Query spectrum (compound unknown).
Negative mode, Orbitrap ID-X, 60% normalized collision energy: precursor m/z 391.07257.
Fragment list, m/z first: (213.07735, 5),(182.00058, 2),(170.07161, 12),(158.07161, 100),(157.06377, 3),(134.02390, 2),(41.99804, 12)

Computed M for [M+Cl]-: 391.07257 - 34.9694 = 356.1032
Accurate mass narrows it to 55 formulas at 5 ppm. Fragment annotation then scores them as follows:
C16H13FN6O3 -0.4 ppm, 100%
C17H17N4O3P -1.8 ppm, 100%
C18H17ClN4O2 -2.3 ppm, 100%
C19H12N6O2 +2.8 ppm, 100%
C13H14F2N6O4 -3.6 ppm, 100%
Equally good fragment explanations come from C18H17ClN4O2 and C19H12N6O2. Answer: C18H17ClN4O2, with -2.3 ppm error and RDBE 12.
Product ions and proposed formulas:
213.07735 C11H9N4O-, loss of C7H8Cl2O
170.07161 C10H8N3-, loss of C8H9Cl2NO2
158.07161 C9H8N3-, loss of C9H9Cl2NO2
157.06377 C9H7N3-, loss of C9H10Cl2NO2
41.99804 CNO-, loss of C17H17Cl2N3O; cyanate
Proposed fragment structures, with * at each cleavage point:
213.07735 *C(=O)NCCc1nc(-c2ccccc2)n[nH]1
170.07161 *CCc1nc(-c2ccccc2)n[nH]1
158.07161 *Cc1nc(-c2ccccc2)n[nH]1
157.06377 *Cc1nc(-c2ccccc2)n[nH]1
Annotation: COc1cc(Cl)cc(C(=O)NCCc2nc(-c3ccccc3)n[nH]2)c1, C18H17ClN4O2
